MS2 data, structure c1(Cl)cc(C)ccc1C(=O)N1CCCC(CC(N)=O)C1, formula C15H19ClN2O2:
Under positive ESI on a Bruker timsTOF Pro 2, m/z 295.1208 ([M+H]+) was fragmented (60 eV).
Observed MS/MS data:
strong (>30%): 89.039 [C7H5+] 99.000 125.016 [C7H6Cl+] 153.011 [C8H6ClO+]
medium (5-30%): 153.023
weak (<5%): 147.070
Collision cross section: 164.0
